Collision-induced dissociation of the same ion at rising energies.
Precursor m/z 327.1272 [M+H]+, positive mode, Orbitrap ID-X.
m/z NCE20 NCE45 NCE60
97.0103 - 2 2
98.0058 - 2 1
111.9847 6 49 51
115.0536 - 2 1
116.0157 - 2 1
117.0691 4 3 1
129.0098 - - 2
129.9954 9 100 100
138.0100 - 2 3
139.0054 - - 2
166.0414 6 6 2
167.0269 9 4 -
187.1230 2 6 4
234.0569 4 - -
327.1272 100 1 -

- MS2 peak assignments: 111.9847 C4H2NOS+
- Molecular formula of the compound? C17H18N4OS
- Propose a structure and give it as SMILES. CC(C)c1nc2ccccc2n1C1CN(C(=O)c2cscn2)C1
